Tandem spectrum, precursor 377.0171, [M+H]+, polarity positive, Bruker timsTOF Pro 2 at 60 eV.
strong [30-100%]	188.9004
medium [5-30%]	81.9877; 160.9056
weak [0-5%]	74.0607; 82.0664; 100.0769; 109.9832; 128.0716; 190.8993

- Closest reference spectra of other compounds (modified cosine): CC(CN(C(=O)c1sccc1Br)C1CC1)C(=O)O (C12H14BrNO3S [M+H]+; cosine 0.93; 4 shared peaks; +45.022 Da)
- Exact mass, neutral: 376.0092
- Write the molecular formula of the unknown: C13H17BrN2O4S
- Annotated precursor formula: C13H18BrN2O4S+
- What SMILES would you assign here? CN(CC(=O)O)CC1CN(C(=O)c2sccc2Br)CCO1
